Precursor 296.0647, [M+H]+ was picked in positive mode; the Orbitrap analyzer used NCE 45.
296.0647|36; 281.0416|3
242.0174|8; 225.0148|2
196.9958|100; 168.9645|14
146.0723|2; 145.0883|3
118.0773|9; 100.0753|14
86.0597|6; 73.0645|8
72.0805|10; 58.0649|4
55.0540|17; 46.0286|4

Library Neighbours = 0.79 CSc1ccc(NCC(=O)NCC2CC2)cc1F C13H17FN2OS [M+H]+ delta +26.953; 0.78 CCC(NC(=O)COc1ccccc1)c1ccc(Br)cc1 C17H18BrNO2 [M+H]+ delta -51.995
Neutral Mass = 295.0572
Formula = C14H18BrNO
Smiles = CC1(C)COC(C(C)(C)c2ccc(Br)cc2)=N1
